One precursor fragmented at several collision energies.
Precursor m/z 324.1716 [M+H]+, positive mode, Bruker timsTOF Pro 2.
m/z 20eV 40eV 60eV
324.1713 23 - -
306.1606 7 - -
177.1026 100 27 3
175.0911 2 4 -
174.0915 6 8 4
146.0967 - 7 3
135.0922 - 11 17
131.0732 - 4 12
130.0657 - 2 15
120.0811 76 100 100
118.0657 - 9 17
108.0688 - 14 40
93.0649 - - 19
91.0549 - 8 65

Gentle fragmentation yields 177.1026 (C10H13N2O+) as the main ion, while stronger fragmentation makes 120.0811 (C8H10N+) the main ion.
1. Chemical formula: C19H21N3O2
2. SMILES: c1cc(C)ccc1N1CCC(Nc2cccc(NC(C)=O)c2)C1=O
